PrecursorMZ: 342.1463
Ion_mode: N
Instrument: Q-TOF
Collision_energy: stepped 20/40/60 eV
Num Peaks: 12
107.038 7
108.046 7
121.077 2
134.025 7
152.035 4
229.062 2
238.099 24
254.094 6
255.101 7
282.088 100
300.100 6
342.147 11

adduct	[M-H]-
neutral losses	C3H6 (propene) to 300.100, C4H8O2 (C4H8O2) to 254.094
formula	C18H21N3O4
name	4-(propan-2-yloxy)-3-(4,5,6,7-tetrahydro-1H-indazole-3-amido)benzoic acid
smiles	CC(C)Oc1ccc(C(=O)O)cc1NC(=O)c1n[nH]c2c1CCCC2
